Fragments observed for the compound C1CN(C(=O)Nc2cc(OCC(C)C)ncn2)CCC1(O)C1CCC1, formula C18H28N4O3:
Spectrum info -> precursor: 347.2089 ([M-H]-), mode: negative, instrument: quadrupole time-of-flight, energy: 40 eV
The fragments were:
[97.066:22 [C6H9O-], 109.028:21 [C6H5O2-], 110.036:8 [C4H4N3O-], 136.015:11 [C5H2N3O2-], 149.023:3, 154.124:5 [C9H16NO-], 166.098:100 [C8H12N3O-], 347.210:6 [C18H27N4O3-]]
